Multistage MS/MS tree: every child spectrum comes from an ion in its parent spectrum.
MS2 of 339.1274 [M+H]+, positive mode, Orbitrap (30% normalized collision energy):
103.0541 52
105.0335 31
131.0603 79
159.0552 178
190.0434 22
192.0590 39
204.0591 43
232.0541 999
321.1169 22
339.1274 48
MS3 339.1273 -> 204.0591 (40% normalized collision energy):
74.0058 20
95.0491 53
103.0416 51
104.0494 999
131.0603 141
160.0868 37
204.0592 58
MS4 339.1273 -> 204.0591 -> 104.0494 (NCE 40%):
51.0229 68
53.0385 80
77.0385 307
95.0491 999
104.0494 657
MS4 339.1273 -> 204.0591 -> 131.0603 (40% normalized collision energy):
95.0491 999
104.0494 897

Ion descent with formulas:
C18H19N4OS+ -(C8H9NO)-> C10H10N3S+ -(C3H4N2S)-> C7H6N+
1. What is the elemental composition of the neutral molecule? C18H18N4OS
2. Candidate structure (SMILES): Cc1ccc(NC(=O)CSc2nnc(-c3ccccc3)n2C)cc1
